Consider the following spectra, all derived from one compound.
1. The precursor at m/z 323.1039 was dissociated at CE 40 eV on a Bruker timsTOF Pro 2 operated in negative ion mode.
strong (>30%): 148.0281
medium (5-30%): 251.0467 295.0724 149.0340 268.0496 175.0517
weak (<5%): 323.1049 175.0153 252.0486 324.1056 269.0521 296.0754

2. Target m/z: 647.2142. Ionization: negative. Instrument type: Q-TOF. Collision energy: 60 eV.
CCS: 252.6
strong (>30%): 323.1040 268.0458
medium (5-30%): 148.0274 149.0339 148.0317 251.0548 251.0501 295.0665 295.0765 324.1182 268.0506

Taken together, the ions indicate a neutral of 324.1112 from 323.1039 as [M-H]-, 324.1107 from 647.2142 as [2M-H]-.
Formula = C18H16N2O4
Fragments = from the [M-H]- precursor, 295.0724 C16H11N2O4-, 268.0496 C14H8N2O4-, 251.0467 C14H7N2O3-, 175.0153 C8H3N2O3-, 148.0281 C7H4N2O2-
Smiles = O=C(Nc1ccc2oc(=O)[nH]c2c1)c1ccccc1OC1CCC1
